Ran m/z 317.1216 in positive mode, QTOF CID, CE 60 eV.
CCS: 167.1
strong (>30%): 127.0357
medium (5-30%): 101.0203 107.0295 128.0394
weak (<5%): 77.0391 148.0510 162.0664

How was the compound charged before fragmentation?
[M+H]+
Formulas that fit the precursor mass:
C16H14F2N4O (+2.4 ppm), C12H22F2O5S (-4.0 ppm), C8H18F2N6O3S (+4.5 ppm); 53 CHNOPSFCl formulas within 10 ppm
Which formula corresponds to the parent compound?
C16H14F2N4O
Assigned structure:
n1oc2ncnc(N(Cc3ccc(F)cc3F)C3CC3)c2c1C
Putative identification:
N-cyclopropyl-N-[(2,4-difluorophenyl)methyl]-3-methyl-[1,2]oxazolo[5,4-d]pyrimidin-4-amine
